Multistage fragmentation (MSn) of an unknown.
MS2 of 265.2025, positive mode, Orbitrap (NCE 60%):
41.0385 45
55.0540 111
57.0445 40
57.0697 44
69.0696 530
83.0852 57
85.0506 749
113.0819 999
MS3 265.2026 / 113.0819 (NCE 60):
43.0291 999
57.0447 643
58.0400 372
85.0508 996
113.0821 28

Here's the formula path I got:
C14H25N4O+, minus C10H16O gives C4H9N4+
Q: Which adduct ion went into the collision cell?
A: [M+H]+
Q: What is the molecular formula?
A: C14H24N4O
Q: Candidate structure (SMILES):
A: CCn1cnnc1NC(=O)CC1CCCCC1(C)C
